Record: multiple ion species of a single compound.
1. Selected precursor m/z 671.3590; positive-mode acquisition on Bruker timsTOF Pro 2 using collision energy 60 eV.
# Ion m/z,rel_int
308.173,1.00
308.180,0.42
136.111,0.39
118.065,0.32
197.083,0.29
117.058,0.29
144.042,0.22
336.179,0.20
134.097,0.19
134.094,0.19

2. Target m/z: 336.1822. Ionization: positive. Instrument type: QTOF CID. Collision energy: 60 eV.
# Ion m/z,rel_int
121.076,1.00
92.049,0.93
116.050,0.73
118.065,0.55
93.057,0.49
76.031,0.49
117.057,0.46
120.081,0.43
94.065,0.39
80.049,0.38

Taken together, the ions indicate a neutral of 335.1759 from 671.3590 as [2M+H]+, 335.1749 from 336.1822 as [M+H]+.
Q: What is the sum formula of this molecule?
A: C19H21N5O
Q: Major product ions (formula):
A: from the [2M+H]+ precursor, 197.083 C11H9N4+, 134.097 C9H12N+, 118.065 C8H8N+, 117.058 C8H7N+
Q: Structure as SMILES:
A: CC(C)C(c1cccnc1)N(C)C(=O)c1cccc(-n2ccnn2)c1
